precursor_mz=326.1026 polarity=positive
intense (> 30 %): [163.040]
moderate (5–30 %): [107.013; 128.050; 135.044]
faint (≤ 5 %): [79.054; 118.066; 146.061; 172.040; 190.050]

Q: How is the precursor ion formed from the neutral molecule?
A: [M+H]+
Q: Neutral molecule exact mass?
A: 325.0950
Q: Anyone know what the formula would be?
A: C18H15NO5
Q: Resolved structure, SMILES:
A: c12ccc(C(=O)N3CCc4cc(C(=O)O)ccc43)cc1OCCO2
Q: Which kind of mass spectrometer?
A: Bruker timsTOF Pro 2
Q: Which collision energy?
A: 40 eV
Q: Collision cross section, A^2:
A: 177.2
